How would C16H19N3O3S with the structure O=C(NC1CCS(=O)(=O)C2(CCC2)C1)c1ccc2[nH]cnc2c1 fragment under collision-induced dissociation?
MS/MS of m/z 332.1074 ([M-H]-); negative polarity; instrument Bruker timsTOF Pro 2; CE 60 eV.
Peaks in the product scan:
mz,Intensity,Annotation
115.0297,3,C7H3N2-
116.0375,30,
117.0456,100,C7H5N2-
142.0407,29,C8H4N3-
144.0322,2,C8H4N2O-
160.0514,52,C8H6N3O-
186.0661,2,C10H8N3O-
198.0674,2,C11H8N3O-
304.0795,2,
CCS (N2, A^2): 185.2
